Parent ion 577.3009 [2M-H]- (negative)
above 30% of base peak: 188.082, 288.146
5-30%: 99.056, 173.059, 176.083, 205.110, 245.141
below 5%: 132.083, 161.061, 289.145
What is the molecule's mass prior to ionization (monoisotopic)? 289.1539
Molecular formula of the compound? C14H19N5O2
Exercise: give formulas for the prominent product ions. 288.146 C14H18N5O2-; 188.082 C10H10N3O-; 99.056 C4H7N2O-
Assigned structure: Cc1nc2c(c(C)c1CNC(=O)NC1CC1)c(=O)[nH]n2C
Which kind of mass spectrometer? Bruker timsTOF Pro 2
Collision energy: 60 eV
Collision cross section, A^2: 229.5
